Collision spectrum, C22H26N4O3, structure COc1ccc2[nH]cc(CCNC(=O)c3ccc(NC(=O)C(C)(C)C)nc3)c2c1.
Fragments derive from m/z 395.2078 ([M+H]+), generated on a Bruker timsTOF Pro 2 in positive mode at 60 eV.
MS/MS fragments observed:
66.034 ... 88 "C4H4N+"
93.045 ... 215 "C5H5N2+"
121.040 ... 1000 "C6H5N2O+"
122.024 ... 100
131.073 ... 169 "C9H9N+"
143.073 ... 155 "C10H9N+"
159.068 ... 410
174.092 ... 418 "C11H12NO+"
Ion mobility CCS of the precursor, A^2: 196.5
